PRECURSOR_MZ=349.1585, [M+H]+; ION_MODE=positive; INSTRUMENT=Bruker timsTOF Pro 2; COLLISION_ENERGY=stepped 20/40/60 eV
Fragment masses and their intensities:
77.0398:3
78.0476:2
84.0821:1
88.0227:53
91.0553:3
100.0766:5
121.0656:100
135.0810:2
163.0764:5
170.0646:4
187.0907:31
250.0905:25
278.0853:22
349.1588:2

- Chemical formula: C18H24N2O3S
- Putative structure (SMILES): COc1ccc(CCC(=O)N2CSCC2C(=O)NCC2CC2)cc1
